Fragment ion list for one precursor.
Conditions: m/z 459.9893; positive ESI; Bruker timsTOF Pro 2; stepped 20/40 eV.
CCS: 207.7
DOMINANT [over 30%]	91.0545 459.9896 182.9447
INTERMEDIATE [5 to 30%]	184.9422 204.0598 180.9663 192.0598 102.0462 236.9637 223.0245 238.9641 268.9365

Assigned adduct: [M+H]+. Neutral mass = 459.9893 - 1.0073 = 458.9820 Da.
Allowing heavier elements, C18H14BrN5OS2 fits at -0.6 ppm (RDBE 14).
Diagnostic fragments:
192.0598 C9H10N3S+, loss of C9H5BrN2OS
91.0545 C7H7+, loss of C11H8BrN5OS2; benzyl/tropylium
Matched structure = N-benzyl-5-({[5-(4-bromophenyl)-1,3,4-oxadiazol-2-yl]methyl}sulfanyl)-1,3,4-thiadiazol-2-amine, C18H14BrN5OS2, c1cccc(CNc2nnc(SCc3nnc(-c4ccc(Br)cc4)o3)s2)c1
